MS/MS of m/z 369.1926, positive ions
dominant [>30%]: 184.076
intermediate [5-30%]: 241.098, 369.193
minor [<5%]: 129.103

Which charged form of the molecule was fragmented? [M+H]+. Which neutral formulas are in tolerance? C20H24N4O3 (+1.3 ppm), C10H25FN10O2S (-3.7 ppm), C14H26F2N4O5 (-4.9 ppm), C15H22F2N8O (-8.5 ppm); 60 CHNOPSFCl formulas within 10 ppm. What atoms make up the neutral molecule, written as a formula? C20H24N4O3. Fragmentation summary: 241.098 C14H13N2O2+, 184.076 C12H10NO+. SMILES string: CNC(=O)C1CCCN1C(=O)CNC(=O)CCc1ccc2ccccc2n1. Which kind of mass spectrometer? Bruker timsTOF Pro 2. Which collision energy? 20 eV. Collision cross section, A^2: 183.8.
